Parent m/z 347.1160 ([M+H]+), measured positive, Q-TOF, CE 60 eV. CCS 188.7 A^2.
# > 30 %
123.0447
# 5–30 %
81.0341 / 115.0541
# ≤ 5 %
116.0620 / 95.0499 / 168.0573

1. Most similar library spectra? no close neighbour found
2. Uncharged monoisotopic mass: 346.1084
3. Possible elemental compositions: C18H19ClN2O3 (+0.9 ppm), C15H20ClFN2O4 (-2.4 ppm), C16H16ClFN6 (-6.3 ppm); 89 CHNOPSFCl formulas within 10 ppm
4. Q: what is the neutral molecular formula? C18H19ClN2O3
5. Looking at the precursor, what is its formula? C18H20ClN2O3+
6. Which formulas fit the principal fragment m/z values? 123.0447 C7H7O2+; 116.0620 C9H8+; 115.0541 C9H7+; 95.0499 C6H7O+; 81.0341 C5H5O+
7. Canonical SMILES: Cc1cc(C(=O)NCC(=O)NC2(c3ccc(Cl)cc3)CC2)c(C)o1
8. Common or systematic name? N-[1-(4-chlorophenyl)cyclopropyl]-2-[(2,5-dimethylfuran-3-yl)formamido]acetamide
